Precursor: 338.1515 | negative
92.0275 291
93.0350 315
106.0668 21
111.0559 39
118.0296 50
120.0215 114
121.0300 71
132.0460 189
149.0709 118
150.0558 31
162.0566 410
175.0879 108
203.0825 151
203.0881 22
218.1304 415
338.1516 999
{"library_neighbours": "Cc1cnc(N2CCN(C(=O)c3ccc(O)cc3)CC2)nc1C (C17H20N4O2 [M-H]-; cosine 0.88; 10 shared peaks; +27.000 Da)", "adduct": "[M-H]-", "formula": "C19H21N3O3", "rdbe": "11", "smiles": "CCc1ccnc(C(=O)N2CCN(C(=O)c3ccc(O)cc3)CC2)c1", "instrument": "Bruker timsTOF Pro 2", "collision_energy": "40 eV", "ccs": "194.9"}
